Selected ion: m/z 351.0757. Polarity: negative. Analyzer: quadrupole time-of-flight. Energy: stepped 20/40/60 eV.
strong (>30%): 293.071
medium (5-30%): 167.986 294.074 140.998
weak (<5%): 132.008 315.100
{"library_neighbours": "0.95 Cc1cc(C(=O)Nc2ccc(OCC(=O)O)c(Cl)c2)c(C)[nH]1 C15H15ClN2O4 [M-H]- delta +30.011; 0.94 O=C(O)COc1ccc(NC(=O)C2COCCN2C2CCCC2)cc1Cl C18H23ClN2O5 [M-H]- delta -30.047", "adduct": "[M-H]-", "neutral_mass": "352.0826", "formula": "C16H17ClN2O5", "precursor_ion": "C16H16ClN2O5-", "smiles": "O=C(Nc1ccc(OCC(=O)O)c(Cl)c1)C(C)c1c(C)noc1C"}
